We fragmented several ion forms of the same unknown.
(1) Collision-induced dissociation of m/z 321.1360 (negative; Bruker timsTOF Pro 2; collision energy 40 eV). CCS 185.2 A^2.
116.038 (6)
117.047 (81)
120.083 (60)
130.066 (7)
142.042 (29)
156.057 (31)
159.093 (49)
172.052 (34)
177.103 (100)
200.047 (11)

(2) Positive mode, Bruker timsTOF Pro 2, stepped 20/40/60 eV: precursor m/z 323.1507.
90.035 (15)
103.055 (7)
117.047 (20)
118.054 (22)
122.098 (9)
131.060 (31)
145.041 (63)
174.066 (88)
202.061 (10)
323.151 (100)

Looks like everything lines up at 322.1433 from 321.1360 as [M-H]-; 322.1434 from 323.1507 as [M+H]+ neutral.
- From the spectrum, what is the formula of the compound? C18H18N4O2
- Exercise: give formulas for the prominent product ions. from the [M+H]+ precursor, 174.066 C9H8N3O+, 145.041 C8H5N2O+, 131.060 C8H7N2+, 118.054 C7H6N2+, 117.047 C7H5N2+
- Please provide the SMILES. Cc1cccc(C)c1NC(=O)CNC(=O)c1ccc2[nH]ncc2c1
